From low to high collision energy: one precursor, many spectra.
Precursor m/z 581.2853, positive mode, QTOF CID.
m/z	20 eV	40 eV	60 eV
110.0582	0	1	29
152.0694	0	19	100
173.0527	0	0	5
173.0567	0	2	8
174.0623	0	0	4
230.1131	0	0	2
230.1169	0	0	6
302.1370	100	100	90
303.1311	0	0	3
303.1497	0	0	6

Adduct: [2M+Na]+
Major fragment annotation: 302.1370 C15H21NNaO4+; 110.0582 C4H9NNaO+
Neutral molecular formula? C15H21NO4
Structure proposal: COCCN(CCC(=O)O)C(=O)c1cc(C)cc(C)c1
Structure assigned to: 3-[1-(3,5-dimethylphenyl)-N-(2-methoxyethyl)formamido]propanoic acid
